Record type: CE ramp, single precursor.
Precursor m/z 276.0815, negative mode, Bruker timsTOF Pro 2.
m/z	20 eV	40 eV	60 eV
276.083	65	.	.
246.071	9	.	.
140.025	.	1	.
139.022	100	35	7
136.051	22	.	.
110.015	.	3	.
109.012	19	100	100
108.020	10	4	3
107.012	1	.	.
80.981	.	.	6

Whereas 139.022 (C7H7OS-) is the most intense fragment under gentle conditions, 109.012 (C6H5S-) prevails under harsh ones.
Adduct: [M-H]-
Fragments: 139.022 C7H7OS-; 136.051 C6H6N3O-; 109.012 C6H5S-
Formula: C13H15N3O2S
Smiles: CCn1cc(NC(=O)c2cc3c(s2)CCOC3)cn1
